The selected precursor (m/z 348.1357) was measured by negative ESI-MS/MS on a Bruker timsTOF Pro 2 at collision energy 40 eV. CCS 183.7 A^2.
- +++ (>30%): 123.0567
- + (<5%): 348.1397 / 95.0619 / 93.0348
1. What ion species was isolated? [M-H]-
2. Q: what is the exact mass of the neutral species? 349.1426
3. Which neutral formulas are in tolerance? C20H19N3O3 (+1.0 ppm), C10H26ClFN5O3P (-4.6 ppm), C15H25FNO5P (-7.0 ppm), C15H25F2N3S2 (-8.1 ppm), C8H16F5N9O (+9.1 ppm); 65 CHNOPSFCl formulas within 10 ppm
4. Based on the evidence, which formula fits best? C20H19N3O3
5. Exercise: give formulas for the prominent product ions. 123.0567 C6H7N2O-
6. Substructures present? amide; benzene ring
7. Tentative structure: Cc1n[nH]c(=O)c(C(=O)NCc2cccc(Oc3ccccc3)c2)c1C
